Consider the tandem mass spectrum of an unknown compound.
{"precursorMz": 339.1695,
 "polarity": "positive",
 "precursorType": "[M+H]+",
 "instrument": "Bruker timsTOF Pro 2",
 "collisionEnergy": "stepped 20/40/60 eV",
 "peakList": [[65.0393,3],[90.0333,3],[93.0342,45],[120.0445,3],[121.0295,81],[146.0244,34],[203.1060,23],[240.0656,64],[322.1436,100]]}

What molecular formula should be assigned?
C20H22N2O3
Structure, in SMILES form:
NC(=O)c1ccccc1NC(=O)c1cccc(OC2CCCCC2)c1
